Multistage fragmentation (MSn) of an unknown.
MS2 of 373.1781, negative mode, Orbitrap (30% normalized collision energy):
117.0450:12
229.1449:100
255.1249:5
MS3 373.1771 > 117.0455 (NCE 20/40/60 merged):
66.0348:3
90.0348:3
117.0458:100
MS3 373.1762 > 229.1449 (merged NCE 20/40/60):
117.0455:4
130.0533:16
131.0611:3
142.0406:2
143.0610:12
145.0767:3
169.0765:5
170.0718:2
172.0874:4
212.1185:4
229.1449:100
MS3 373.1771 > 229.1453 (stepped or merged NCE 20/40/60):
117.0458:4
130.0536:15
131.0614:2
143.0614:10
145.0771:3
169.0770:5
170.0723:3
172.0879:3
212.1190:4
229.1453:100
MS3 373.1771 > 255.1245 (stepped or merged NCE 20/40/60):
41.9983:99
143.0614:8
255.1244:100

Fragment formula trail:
C21H21N6O- -(C14H16N4O)-> C7H5N2-
C21H21N6O- -(C8H4N2O)-> C13H17N4-
C21H21N6O- -(C8H4N2O)-> C13H17N4-
C21H21N6O- -(C7H6N2)-> C14H15N4O-
1. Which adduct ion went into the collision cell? [M-H]-
2. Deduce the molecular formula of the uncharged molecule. C21H22N6O
3. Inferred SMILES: CN1CCC(NC(=O)Nc2ccc(C#N)cc2)CC1c1nc2ccccc2[nH]1
4. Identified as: Glasdegib
